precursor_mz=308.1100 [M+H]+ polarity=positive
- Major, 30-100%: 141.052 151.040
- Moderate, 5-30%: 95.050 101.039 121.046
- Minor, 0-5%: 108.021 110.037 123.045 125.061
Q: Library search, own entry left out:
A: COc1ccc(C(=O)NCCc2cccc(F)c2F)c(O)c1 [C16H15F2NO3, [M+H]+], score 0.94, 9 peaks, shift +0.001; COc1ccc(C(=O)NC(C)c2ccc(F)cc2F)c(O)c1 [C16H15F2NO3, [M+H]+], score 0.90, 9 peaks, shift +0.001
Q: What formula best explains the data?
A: C16H15F2NO3
Q: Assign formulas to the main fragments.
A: 151.040 C8H7O3+, 141.052 C8H7F2+
Q: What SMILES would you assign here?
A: c1(F)cccc(F)c1CCNC(=O)c1ccc(OC)cc1O
Q: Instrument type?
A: Bruker timsTOF Pro 2
Q: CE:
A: 40 eV
Q: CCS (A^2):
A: 166.1
